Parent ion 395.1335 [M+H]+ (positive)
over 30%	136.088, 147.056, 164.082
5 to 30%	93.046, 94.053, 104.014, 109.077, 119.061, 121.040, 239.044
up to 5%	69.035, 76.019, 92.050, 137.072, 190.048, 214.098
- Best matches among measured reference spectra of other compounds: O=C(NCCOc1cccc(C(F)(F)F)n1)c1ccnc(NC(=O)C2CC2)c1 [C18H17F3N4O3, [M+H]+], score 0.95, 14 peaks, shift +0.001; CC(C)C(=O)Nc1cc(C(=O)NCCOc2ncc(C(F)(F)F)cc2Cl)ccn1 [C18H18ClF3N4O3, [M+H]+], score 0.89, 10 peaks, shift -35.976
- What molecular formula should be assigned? C18H17F3N4O3
- Which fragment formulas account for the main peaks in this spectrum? 190.048 C8H7F3NO+; 94.053 C5H6N2+; 92.050 C6H6N+; 69.035 C4H5O+
- Annotation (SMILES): n1cccc(C(F)(F)F)c1OCCNC(=O)c1ccnc(NC(=O)C2CC2)c1
- Instrument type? Bruker timsTOF Pro 2
- Energy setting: 60 eV
- Collision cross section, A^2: 192.5
